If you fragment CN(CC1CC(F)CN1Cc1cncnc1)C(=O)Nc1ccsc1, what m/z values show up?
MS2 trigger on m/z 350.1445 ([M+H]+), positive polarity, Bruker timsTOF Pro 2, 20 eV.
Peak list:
strong (>30%): 194.1092 [C10H13FN3+] 225.1518 [C11H18FN4+]
medium (5-30%): 131.0984 [C6H12FN2+] 350.1452 [C16H21FN5OS+]
weak (<5%): 157.0775 [C7H10FN2O+] 251.1309 [C12H16FN4O+]
